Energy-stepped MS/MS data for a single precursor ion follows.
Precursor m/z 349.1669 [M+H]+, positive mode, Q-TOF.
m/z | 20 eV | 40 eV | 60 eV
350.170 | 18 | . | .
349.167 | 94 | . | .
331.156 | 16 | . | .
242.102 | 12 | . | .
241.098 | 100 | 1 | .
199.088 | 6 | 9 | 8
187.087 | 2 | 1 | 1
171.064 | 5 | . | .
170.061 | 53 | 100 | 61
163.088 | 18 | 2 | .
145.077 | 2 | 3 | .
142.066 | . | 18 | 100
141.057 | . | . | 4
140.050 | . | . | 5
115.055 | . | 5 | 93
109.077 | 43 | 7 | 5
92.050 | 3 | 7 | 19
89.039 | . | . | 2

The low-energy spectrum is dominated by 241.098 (C14H13N2O2+), the high-energy spectrum by 142.066 (C10H8N+).
FRAGMENTS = 331.156 C20H19N4O+; 241.098 C14H13N2O2+; 170.061 C11H8NO+; 163.088 C9H11N2O+; 142.066 C10H8N+; 109.077 C6H9N2+; 92.050 C6H6N+
FORMULA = C20H20N4O2
SMILES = C(CC(=O)NCc1ccccn1)NC(=O)c1ccc2nc(C)ccc2c1
